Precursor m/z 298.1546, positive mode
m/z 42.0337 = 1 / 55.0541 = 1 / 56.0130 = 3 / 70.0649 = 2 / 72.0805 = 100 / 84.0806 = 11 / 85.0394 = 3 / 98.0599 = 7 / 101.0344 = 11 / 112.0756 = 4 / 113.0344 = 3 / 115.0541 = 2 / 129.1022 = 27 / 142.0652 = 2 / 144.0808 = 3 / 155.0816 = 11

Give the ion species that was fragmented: [M+H]+. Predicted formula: C17H19N3O2. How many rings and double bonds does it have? 10. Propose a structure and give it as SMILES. O=C(NCC(=O)N1CCCC1)Nc1ccc2ccccc2c1. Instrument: Orbitrap ID-X. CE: NCE 60.
